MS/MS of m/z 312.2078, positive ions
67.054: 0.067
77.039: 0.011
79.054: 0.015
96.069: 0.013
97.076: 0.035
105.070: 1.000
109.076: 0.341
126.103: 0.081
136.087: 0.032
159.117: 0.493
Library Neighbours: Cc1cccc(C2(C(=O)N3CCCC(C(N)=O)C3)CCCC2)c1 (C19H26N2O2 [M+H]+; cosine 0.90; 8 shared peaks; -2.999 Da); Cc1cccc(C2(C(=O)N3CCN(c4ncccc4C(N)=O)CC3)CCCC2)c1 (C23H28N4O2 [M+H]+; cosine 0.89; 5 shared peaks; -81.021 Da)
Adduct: [M+H]+
Candidate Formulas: C16H26FN3O2 (-1.2 ppm), C19H25N3O (+2.4 ppm), C17H30NO2P (-2.9 ppm), C11H29N5O3S (+4.5 ppm), C15H31ClFNO2 (-7.1 ppm); 15 CHNOPSFCl formulas within 10 ppm
Formula: C19H25N3O
Rdbe: 9
Smiles: C1CCCC1(C(=O)NCCc1nccn1C)c1cccc(C)c1
Instrument: Bruker timsTOF Pro 2
Collision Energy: 40 eV
Ccs: 180.1
